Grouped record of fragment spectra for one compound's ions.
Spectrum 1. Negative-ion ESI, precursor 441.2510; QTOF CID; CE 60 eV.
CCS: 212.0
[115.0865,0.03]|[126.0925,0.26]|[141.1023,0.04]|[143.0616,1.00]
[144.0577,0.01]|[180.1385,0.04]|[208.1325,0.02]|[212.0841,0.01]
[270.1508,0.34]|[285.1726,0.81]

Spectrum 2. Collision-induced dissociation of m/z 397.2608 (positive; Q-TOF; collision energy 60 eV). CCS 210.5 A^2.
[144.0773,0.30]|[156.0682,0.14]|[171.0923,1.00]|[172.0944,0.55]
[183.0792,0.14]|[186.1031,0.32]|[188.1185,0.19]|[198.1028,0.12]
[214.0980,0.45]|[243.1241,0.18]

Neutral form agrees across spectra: 396.2528 from 441.2510 as [M+HCOO]-; 396.2535 from 397.2608 as [M+H]+.
FORMULA	C23H32N4O2
FRAGMENTS	from the [M+HCOO]- precursor, 285.1726 C16H21N4O-, 270.1508 C17H20NO2-, 143.0616 C9H7N2-, 141.1023 C7H13N2O-, 126.0925 C7H12NO-
SMILES	CC(NC(=O)C(NC(=O)C1CCCCC1)C(C)C)c1ccc(-n2ccnc2)cc1
